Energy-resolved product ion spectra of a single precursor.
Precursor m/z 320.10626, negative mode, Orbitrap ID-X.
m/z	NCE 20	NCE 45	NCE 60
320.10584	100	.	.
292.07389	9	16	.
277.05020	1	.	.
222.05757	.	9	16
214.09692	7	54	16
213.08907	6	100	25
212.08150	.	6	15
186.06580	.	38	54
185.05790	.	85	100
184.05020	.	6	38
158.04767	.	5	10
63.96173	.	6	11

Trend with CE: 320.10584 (C15H18N3O3S-) dominant early, 185.05790 (C10H7N3O-) dominant late.
Adduct: [M-H]-
Fragments: 292.07389 C13H14N3O3S-; 214.09692 C12H12N3O-; 213.08907 C12H11N3O-; 212.08150 C12H10N3O-; 186.06580 C10H8N3O-; 185.05790 C10H7N3O-; 184.05020 C10H6N3O-; 63.96173 O2S-
Formula: C15H19N3O3S
Smiles: c1ccc(-c2ccc(OCC)nn2)cc1NS(=O)(=O)CCC
